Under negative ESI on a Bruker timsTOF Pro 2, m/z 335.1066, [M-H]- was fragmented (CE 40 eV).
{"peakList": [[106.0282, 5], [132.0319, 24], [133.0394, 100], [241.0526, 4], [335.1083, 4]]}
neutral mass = 336.1135
formula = C17H13FN6O
smiles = Fc1cc(CNc2ncnc3nc[nH]c23)ccc1Oc1cccnc1
